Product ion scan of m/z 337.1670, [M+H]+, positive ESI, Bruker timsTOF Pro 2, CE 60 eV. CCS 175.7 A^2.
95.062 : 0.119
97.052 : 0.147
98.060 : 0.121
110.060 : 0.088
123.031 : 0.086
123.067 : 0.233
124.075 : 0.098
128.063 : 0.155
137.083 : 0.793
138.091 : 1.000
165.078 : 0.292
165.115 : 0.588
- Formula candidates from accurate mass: C18H25ClN2O2 (-2.2 ppm), C19H20N4O2 (+3.3 ppm), C11H21F5N4O2 (+3.7 ppm), C19H28OS2 (+4.7 ppm), C16H21F5N2 (-8.2 ppm); 41 CHNOPSFCl formulas within 10 ppm
- Which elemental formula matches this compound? C19H20N4O2
- MS2 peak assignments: 165.115 C8H13N4+; 165.078 C7H9N4O+; 137.083 C6H9N4+
- Going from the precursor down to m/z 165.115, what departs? C11H8O2
- Annotation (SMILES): CC(Oc1cccc2ccccc12)C(=O)Nc1nnc2n1CCCC2
